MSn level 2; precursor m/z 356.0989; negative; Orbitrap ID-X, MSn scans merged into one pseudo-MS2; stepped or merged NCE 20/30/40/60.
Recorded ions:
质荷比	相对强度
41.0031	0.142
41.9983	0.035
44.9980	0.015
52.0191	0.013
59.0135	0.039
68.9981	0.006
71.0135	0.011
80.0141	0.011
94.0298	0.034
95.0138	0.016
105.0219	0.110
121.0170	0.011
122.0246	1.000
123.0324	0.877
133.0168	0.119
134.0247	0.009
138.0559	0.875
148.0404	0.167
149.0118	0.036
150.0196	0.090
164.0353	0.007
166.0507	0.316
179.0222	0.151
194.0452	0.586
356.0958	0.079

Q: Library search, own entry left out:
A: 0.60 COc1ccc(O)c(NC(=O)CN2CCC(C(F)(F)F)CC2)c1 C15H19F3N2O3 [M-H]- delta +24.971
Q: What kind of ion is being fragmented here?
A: [M-H]-
Q: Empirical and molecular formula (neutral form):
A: C15H19NO9
Q: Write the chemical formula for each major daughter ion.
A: 194.0452 C9H8NO4-; 179.0222 C8H5NO4-; 166.0507 C8H8NO3-; 148.0404 C8H6NO2-; 138.0559 C7H8NO2-; 123.0324 C6H5NO2-; 122.0246 C6H4NO2-; 41.0031 C2HO-
Q: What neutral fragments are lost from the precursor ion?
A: C6H10O5 (an anhydrohexose) to 194.0452
Q: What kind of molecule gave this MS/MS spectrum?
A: Carbohydrates and carbohydrate conjugates
Q: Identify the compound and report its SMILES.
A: COc1ccc2c(c1)OC(OC1OC(CO)C(O)C(O)C1O)C(=O)N2
Q: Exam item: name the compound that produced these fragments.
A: (2S,3R,4S,5S,6R)-2-[[(2R)-3-hydroxy-7-methoxy-2H-1,4-benzoxazin-2-yl]oxy]-6-(hydroxymethyl)oxane-3,4,5-triol
